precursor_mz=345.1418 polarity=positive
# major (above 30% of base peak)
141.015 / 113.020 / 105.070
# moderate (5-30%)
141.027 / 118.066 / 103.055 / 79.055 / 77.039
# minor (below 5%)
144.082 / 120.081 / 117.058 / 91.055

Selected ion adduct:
[M+H]+
Possible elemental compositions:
C16H19F3N2O3 (-0.7 ppm), C19H18F2N2O2 (+2.6 ppm), C24H21Cl (+3.9 ppm), C12H15F3N8O (+7.1 ppm), C16H22F2N2O2S (-7.2 ppm); 70 CHNOPSFCl formulas within 10 ppm
Molecular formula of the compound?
C19H18F2N2O2
Predicted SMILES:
O=C(NCc1ccccc1CN1CCCC1=O)c1cccc(F)c1F
What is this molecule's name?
2,3-difluoro-N-({2-[(2-oxopyrrolidin-1-yl)methyl]phenyl}methyl)benzamide
Which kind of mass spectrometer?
Bruker timsTOF Pro 2
CE:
60 eV
Collision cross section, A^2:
178.1
